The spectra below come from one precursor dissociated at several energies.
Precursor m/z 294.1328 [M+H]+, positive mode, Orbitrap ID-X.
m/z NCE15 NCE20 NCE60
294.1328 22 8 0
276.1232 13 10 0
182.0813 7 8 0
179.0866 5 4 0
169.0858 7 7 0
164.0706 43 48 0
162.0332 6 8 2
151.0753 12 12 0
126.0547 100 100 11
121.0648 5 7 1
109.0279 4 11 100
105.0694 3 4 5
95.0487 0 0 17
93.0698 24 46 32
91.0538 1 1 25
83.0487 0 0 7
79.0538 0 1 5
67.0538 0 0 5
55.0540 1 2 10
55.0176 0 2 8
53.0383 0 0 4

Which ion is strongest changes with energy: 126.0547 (C6H8NO2+) at the low end, 109.0279 (C6H5O2+) at the high end.
{"formula": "C15H19NO5", "smiles": "c1(C(=O)NC2CCOC3(C2)CC(C(=O)O)C3)cc(C)co1"}
